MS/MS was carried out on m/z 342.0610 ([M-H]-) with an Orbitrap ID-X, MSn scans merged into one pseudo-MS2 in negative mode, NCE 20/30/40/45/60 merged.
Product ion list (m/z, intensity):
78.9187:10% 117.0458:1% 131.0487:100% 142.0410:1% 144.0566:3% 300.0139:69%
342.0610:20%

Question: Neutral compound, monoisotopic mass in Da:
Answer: 343.0684
Question: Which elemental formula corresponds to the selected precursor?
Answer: C17H17BrN3-
Question: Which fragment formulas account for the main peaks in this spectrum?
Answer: 300.0139 C14H11BrN3-; 144.0566 C8H6N3-; 131.0487 C7H5N3-; 78.9187 Br-
Question: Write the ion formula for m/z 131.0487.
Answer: C7H5N3-
Question: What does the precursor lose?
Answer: C3H6 (propene) to 300.0139
Question: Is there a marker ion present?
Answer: 78.9187 = bromide
Question: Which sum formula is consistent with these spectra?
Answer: C17H18BrN3
Question: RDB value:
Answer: 10
Question: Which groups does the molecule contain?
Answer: benzene ring, imidazole, aryl bromide
Question: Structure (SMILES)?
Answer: CC(C)n1c(NCc2ccc(Br)cc2)nc2ccccc21
Question: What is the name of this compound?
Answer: N-[(4-BROMOPHENYL)METHYL]-1-(PROPAN-2-YL)-1H-1,3-BENZODIAZOL-2-AMINE
